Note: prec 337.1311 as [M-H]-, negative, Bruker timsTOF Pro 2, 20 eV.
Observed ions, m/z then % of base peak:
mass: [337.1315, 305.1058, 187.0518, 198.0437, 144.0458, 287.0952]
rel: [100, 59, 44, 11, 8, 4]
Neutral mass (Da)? 338.1379. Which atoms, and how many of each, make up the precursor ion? C18H17N4O3-. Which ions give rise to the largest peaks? 305.1058 C17H13N4O2-, 287.0952 C17H11N4O-, 198.0437 C11H6N2O2-, 187.0518 C10H7N2O2-, 144.0458 C9H6NO-. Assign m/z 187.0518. C10H7N2O2-. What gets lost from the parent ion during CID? CH4O (methanol) to 305.1058. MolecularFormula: C18H18N4O3. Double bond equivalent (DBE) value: 12. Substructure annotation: amide; methoxy; benzene ring; pyridine; pyrrolidine; imidazole. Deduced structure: COC1CC(c2ncc[nH]2)N(C(=O)c2cc(=O)c3ccccc3[nH]2)C1.
